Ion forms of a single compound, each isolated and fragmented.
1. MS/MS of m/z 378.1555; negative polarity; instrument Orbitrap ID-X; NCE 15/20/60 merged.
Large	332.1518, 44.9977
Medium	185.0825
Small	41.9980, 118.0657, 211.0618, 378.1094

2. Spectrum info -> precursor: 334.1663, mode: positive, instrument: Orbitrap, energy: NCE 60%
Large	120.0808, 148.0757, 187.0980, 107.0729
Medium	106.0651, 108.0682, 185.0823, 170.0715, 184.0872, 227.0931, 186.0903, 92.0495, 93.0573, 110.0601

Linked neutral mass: 333.1573 from 378.1555 as [M+HCOO]-, 333.1590 from 334.1663 as [M+H]+
- Which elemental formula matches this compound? C19H19N5O
- Fragmentation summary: from the [M+H]+ precursor, 187.0980 C10H11N4+; 148.0757 C9H10NO+; 120.0808 C8H10N+; 107.0729 C7H9N+; 106.0651 C7H8N+
- Proposed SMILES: Cc1cncc(CCC(=O)Nc2ccc(Nc3ncccn3)cc2)c1
